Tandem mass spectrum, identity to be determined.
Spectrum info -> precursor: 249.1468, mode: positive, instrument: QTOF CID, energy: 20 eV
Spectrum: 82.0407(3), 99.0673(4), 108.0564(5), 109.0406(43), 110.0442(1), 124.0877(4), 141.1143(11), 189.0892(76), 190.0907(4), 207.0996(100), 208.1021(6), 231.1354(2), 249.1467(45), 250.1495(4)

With [M+H]+ as the ion type, we get M = 249.1468 - 1.0073 = 248.1395.
Against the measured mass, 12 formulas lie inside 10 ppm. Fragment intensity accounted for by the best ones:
C8H17FN6O2 -0.7 ppm, 94%
C9H21N4O2P -2.8 ppm, 92%
C10H21ClN4O -3.5 ppm, 90%
C11H16N6O +3.9 ppm, 94%
C10H20N2O5 +9.3 ppm, 76%
Tie-break: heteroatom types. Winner C11H16N6O (+3.9 ppm, RDBE 7); runner-up C8H17FN6O2 needs more element kinds.
With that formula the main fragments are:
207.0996 C8H11N6O+, loss of propene (C3H6)
189.0892 C8H9N6+, loss of C3H8O
141.1143 C6H13N4+, loss of C5H4N2O
109.0406 C5H5N2O+, loss of C6H12N4
108.0564 C5H6N3+, loss of C6H11N3O
Cleaved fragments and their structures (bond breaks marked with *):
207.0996 *n1cnnc1CNC(=O)c1cc(C)n[nH]1
141.1143 *NCc1nncn1C(C)C
109.0406 *C(=O)c1cc(C)n[nH]1
108.0564 *c1nncn1C(C)C
So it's Cc1cc(C(=O)NCc2nncn2C(C)C)[nH]n1, which fits C11H16N6O.
